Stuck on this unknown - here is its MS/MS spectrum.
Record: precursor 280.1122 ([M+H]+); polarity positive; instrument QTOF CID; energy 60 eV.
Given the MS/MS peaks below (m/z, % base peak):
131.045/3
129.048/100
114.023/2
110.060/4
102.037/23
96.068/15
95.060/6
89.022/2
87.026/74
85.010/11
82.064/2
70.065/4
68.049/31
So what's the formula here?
C13H17N3O2S
Which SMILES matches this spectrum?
Cc1nc(NC(=O)CCc2c(C)noc2C)sc1C
Title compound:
3-(3,5-dimethyl-1,2-oxazol-4-yl)-N-(4,5-dimethyl-1,3-thiazol-2-yl)propanamide
